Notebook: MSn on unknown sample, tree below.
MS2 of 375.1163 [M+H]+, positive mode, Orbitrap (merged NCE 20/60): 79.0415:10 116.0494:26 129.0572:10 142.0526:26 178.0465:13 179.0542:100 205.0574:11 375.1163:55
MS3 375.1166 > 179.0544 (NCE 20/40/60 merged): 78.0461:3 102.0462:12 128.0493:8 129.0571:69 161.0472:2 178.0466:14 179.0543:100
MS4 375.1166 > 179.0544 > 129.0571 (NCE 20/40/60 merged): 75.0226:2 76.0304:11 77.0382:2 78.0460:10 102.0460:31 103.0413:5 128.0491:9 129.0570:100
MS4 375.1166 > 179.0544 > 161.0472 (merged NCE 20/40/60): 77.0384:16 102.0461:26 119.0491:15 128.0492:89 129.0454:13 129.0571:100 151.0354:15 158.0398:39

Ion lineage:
C20H13F2N6+ -(C10H6N5)-> C10H7F2N+ -(CF2)-> C9H7N+
formula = C20H12F2N6
smiles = FC(F)(c1ccc2ncccc2c1)c1nnc2ccc(-c3ccncc3)nn12
